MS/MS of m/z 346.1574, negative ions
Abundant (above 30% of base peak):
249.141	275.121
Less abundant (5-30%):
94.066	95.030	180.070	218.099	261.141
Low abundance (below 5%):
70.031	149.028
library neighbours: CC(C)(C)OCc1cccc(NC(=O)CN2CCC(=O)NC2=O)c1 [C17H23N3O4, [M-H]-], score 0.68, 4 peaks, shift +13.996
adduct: [M-H]-
candidate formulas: C18H22FN3O3 (+0.5 ppm), C15H26ClF4NO (+2.2 ppm), C11H27F2N5OS2 (+6.2 ppm), C9H27FN7O2PS (-6.3 ppm), C13H28F2NO5P (-7.6 ppm); 49 CHNOPSFCl formulas within 10 ppm
formula: C18H22FN3O3
fragments: 275.121 C15H16FN2O2-, 249.141 C14H18FN2O-, 94.066 C6H8N-
smiles: c1(F)ccc(C(NC(=O)CN2CCC(=O)NC2=O)C2CCCC2)cc1
instrument: Bruker timsTOF Pro 2
collision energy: 40 eV
ccs: 183.8
